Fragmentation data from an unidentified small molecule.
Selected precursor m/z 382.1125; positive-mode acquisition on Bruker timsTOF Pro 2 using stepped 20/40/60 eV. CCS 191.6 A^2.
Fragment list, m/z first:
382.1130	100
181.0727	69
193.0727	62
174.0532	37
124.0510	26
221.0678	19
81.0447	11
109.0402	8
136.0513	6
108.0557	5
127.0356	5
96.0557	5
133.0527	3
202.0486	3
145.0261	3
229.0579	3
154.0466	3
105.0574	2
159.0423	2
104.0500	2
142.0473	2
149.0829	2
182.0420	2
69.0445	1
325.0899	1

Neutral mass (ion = [M+H]+): 382.1125 - 1.0073 = 381.1052 Da.
131 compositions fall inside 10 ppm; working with C16H14F3N5O3 (+0.9 ppm; RDBE 11).
Consistent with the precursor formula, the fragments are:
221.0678 C9H9N4O3+, loss of C7H6F3N
174.0532 C8H7F3N+, loss of C8H8N4O3
127.0356 C7H5F2+, loss of C9H10FN5O3
Fragments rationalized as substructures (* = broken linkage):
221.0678 *C(=O)Cn1cnc2c1c(=O)n(C)c(=O)n2C
The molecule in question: 2-(1,3-dimethyl-2,6-dioxo-2,3,6,7-tetrahydro-1H-purin-7-yl)-N-[4-(trifluoromethyl)phenyl]acetamide (C16H14F3N5O3), SMILES Cn1c(=O)c2c(ncn2CC(=O)Nc2ccc(C(F)(F)F)cc2)n(C)c1=O.
